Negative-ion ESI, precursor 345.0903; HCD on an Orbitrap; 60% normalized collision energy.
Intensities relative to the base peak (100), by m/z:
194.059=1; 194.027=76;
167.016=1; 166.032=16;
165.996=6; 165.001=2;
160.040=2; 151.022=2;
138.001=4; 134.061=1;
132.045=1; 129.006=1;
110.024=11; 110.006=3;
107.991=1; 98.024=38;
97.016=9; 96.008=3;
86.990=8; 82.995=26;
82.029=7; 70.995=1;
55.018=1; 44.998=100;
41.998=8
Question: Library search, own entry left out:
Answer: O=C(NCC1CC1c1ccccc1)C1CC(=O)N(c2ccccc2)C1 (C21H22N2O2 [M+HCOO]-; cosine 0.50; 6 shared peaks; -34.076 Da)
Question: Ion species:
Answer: [M+HCOO]-
Question: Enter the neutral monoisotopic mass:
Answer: 300.0932
Question: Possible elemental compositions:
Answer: C11H16F4N2OS (+0.5 ppm), C18H17ClO2 (+1.3 ppm), C16H16N2O2S (-3.8 ppm); 24 CHNOPSFCl formulas within 5 ppm
Question: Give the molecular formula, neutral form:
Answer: C16H16N2O2S
Question: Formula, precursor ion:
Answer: C17H17N2O4S-
Question: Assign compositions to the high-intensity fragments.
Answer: 194.027 C9H8NO2S-; 98.024 C4H4NO2-; 82.995 C4H3S-
Question: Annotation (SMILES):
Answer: N1(c2ccccc2)CC(C(=O)NCc2cccs2)CC1=O
